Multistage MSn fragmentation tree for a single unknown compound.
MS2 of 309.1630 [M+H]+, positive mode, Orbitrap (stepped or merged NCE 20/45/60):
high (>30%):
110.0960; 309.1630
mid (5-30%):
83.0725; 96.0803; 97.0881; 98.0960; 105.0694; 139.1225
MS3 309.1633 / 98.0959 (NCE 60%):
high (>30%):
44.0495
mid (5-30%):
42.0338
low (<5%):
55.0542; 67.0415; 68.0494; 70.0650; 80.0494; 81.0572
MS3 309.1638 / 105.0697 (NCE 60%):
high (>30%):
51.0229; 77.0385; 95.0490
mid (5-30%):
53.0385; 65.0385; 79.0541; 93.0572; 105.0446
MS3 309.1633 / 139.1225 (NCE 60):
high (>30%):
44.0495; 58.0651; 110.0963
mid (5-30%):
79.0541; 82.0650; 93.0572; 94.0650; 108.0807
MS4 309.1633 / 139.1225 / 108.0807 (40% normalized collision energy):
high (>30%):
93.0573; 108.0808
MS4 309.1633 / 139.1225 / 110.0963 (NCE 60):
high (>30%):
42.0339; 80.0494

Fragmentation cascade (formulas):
C16H25N2O2S+, minus C10H13NO2S gives C6H12N+
C16H25N2O2S+, minus C8H16N2O2S gives C8H9+
C16H25N2O2S+, minus C8H10O2S gives C8H15N2+, minus CH5N gives C7H10N+
C16H25N2O2S+, minus C8H10O2S gives C8H15N2+, minus CH3N gives C7H12N+
Question: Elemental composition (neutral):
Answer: C16H24N2O2S
Question: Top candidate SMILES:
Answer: Cc1ccc(S(=O)(=O)N2CC3CCN(C)CC3C2)c(C)c1
Question: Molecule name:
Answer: 2-(2,4-dimethylbenzenesulfonyl)-5-methyl-octahydro-1H-pyrrolo[3,4-c]pyridine
